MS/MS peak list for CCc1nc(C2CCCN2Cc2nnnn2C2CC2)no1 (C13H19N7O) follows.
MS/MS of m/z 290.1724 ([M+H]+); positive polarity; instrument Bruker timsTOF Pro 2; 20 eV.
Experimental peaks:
192.1251 = 7.2 C9H14N5+
180.1141 = 100.0 C9H14N3O+
124.0876 = 2.0 C6H10N3+
95.0613 = 21.1 C5H7N2+
70.0652 = 3.8 C4H8N+
Collision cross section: 166.1
